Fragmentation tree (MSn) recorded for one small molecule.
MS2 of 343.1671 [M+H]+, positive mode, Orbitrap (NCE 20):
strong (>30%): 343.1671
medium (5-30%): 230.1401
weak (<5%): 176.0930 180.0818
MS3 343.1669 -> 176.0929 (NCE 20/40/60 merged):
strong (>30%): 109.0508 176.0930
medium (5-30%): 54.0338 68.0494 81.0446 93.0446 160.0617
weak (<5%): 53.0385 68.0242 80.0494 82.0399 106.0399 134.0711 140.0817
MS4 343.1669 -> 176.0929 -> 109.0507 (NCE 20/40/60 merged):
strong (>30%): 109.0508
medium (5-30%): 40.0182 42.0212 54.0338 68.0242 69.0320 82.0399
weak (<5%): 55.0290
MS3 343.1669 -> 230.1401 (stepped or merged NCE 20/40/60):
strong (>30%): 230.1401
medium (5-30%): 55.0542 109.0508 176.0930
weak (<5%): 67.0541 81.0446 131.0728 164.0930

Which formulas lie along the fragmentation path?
C17H20FN6O+ -(C9H10FNO)-> C8H10N5+
C17H20FN6O+ -(C5H4FNO)-> C12H16N5+
{"formula": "C17H19FN6O", "smiles": "Cc1nc2ncnn2c(N2CCC(COc3ccc(F)cn3)C2)c1C"}
